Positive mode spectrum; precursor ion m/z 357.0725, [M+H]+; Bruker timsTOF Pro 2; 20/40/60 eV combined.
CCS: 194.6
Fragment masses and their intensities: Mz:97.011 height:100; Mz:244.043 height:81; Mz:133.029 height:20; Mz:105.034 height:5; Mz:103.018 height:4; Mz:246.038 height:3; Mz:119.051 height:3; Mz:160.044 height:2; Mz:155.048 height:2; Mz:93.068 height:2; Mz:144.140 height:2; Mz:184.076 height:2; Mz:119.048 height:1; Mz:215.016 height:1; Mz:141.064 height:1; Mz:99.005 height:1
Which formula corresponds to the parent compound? C18H16N2O2S2
Substructure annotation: amide, benzene ring, thiophene
Enter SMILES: c1cc(C(=O)NCc2cccs2)cc(C(=O)NCc2cccs2)c1
